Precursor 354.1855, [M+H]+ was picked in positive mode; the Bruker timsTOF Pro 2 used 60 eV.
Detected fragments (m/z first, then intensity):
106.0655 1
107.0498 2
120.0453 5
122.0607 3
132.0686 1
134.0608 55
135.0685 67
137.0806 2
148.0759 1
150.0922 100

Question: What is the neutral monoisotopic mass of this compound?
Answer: 353.1773
Question: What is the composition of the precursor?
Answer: C17H28N3O3S+
Question: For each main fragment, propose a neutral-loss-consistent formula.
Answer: 150.0922 C9H12NO+; 135.0685 C8H9NO+; 134.0608 C8H8NO+; 120.0453 C7H6NO+
Question: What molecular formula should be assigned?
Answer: C17H27N3O3S
Question: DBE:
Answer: 6
Question: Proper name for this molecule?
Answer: 1-{[4-(2-methoxyphenyl)piperazin-1-yl]sulfonyl}azepane
Question: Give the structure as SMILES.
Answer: COc1ccccc1N1CCN(S(=O)(=O)N2CCCCCC2)CC1
